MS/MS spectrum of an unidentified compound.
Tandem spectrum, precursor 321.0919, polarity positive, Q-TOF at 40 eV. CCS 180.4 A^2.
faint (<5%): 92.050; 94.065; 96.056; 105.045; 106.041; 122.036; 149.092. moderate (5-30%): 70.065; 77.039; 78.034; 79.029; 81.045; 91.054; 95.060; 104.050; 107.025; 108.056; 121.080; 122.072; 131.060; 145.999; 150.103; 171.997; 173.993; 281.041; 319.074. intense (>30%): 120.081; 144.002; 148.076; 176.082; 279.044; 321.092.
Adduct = [M+H]+
Neutral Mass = 320.0840
Formula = C15H14ClFN4O
Rdbe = 10
Groups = amide; aniline nitrogen; benzene ring; pyrrolidine; aryl fluoride; aryl chloride
Smiles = c1cc(N2CCCC2)nnc1C(=O)Nc1ccc(Cl)c(F)c1
